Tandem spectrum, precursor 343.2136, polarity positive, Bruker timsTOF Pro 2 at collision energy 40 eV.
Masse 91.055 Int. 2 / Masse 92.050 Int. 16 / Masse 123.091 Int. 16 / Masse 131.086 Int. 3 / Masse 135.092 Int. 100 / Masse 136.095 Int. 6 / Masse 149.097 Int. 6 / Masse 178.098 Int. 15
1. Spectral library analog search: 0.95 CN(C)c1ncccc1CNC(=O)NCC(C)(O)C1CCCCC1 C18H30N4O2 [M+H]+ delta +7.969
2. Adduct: [M+H]+
3. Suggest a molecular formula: C19H26N4O2
4. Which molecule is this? N-{[2-(dimethylamino)pyridin-3-yl]methyl}-2-(5-ethylfuran-2-yl)pyrrolidine-1-carboxamide
5. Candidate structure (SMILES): CCc1ccc(C2CCCN2C(=O)NCc2cccnc2N(C)C)o1
